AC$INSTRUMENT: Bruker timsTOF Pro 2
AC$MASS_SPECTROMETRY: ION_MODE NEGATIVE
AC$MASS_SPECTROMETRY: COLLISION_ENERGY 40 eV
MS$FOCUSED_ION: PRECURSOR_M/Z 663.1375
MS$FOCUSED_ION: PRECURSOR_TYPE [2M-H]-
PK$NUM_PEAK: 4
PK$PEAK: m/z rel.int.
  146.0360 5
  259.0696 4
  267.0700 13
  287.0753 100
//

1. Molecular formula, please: C15H10F2N4O3
2. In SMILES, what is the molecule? O=C(NC(C(=O)O)c1cc(F)ccc1F)c1ccc2[nH]nnc2c1
3. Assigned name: 2-[(1H-1,2,3-benzotriazol-5-yl)formamido]-2-(2,5-difluorophenyl)acetic acid
